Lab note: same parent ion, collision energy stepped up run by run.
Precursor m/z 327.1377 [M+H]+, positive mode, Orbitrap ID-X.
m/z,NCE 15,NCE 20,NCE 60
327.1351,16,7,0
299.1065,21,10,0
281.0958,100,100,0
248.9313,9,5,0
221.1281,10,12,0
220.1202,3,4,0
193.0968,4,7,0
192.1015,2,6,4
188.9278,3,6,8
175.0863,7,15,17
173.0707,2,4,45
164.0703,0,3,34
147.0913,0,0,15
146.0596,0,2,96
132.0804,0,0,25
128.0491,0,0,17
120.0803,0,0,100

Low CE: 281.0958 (C13H17N2O3S+) most intense. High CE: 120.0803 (C8H10N+) most intense.
1. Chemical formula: C15H22N2O4S
2. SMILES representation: c12cc(NC(=O)OCC)ccc1CCN(S(=O)(=O)CCC)C2
